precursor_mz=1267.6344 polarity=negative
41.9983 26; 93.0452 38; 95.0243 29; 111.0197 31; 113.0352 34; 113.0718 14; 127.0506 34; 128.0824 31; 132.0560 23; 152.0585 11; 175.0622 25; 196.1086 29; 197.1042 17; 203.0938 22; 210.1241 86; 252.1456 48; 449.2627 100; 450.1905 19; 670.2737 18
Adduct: [M-H]-
Formula: C59H84N18O14
Rdbe: 27
Class: Amino acids, peptides, and analogues
Groups: amide, lactam, phenol, alcohol, urea, guanidine, benzene ring
Name: goserelin
Smiles: CC(C)CC(NC(=O)C(COC(C)(C)C)NC(=O)C(Cc1ccc(O)cc1)NC(=O)C(CO)NC(=O)C(Cc1c[nH]c2ccccc12)NC(=O)C(Cc1cnc[nH]1)NC(=O)C1CCC(=O)N1)C(=O)NC(CCCN=C(N)N)C(=O)N1CCCC1C(=O)NNC(N)=O
Instrument: Orbitrap ID-X, MSn scans merged into one pseudo-MS2
Collision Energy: stepped or merged NCE 20/30/40/60
